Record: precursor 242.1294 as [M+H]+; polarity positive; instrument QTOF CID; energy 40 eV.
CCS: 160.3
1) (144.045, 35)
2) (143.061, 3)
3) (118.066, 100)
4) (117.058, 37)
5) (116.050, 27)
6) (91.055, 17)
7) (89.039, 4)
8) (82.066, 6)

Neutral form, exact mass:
241.1215
Candidate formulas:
C14H15N3O (+2.5 ppm), C13H20ClNO (-5.1 ppm), C8H17F2N3O3 (-6.9 ppm), C7H12FN9 (+8.9 ppm), C10H21ClFNO2 (-9.8 ppm); 11 CHNOPSFCl formulas within 10 ppm
Identify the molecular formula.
C14H15N3O
Main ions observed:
144.045 C9H6NO+, 118.066 C8H8N+, 117.058 C8H7N+
Structural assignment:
CCC(CC#N)NC(=O)c1cc2ccccn2c1
